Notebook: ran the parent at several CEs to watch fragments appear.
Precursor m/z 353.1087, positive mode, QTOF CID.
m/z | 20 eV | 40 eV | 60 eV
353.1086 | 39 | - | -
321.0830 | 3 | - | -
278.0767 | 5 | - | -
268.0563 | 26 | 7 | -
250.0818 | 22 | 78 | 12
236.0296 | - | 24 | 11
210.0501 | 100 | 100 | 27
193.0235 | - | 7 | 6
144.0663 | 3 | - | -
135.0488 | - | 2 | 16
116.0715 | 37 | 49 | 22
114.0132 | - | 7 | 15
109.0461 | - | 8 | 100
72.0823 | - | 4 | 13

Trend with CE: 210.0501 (C9H9FN3S+) dominant early, 109.0461 (C7H6F+) dominant late.
adduct: [M+H]+
fragments: 250.0818 C12H13FN3S+, 236.0296 C10H7FN3OS+, 210.0501 C9H9FN3S+, 116.0715 C5H10NO2+, 109.0461 C7H6F+, 72.0823 C4H10N+
formula: C15H17FN4O3S
smiles: COC(=O)NC(C)(C)C(=O)Nc1nnc(Cc2cccc(F)c2)s1
